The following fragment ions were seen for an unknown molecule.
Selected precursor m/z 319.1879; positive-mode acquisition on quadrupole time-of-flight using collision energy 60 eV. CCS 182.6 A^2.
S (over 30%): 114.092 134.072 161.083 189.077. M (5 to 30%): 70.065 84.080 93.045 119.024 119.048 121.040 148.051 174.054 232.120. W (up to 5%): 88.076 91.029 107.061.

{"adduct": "[M+H]+", "neutral_mass": "318.1804", "precursor_ion": "C15H23N6O2+", "fragments": "189.077 C9H9N4O+, 161.083 C8H9N4+, 134.072 C7H8N3+", "formula": "C15H22N6O2", "rdbe": "8", "groups": "tertiary amine, urea, pyridine, morpholine, pyrazole", "smiles": "Cc1nn(C)c2ncc(NC(=O)NCCN3CCOCC3)cc12"}
